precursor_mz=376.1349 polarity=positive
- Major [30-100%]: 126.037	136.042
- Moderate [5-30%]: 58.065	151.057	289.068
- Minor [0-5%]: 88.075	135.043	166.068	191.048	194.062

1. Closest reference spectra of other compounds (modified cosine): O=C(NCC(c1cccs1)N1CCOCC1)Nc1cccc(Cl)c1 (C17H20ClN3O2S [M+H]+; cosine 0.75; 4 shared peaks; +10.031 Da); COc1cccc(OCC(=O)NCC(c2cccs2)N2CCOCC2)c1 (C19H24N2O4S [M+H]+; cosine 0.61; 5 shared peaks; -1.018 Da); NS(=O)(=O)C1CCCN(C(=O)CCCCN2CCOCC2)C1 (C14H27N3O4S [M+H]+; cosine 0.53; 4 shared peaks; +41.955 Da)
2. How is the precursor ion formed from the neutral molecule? [M+H]+
3. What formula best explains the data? C15H25N3O4S2
4. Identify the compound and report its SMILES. N(CC(c1cccs1)N1CCOCC1)C(=O)C(C)(C)NS(C)(=O)=O
5. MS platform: Orbitrap ID-X
6. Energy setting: 30% (normalized)
